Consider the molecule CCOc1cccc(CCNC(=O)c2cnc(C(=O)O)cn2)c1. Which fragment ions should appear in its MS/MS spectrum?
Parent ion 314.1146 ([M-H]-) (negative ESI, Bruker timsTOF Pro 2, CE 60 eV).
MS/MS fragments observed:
major, over 30%: 79.031 106.042 107.050 122.036 | moderate, 5 to 30%: 65.013 80.026 91.055 95.025 119.049 120.022 131.071 135.044 162.056 170.059 213.067
Collision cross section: 177.3
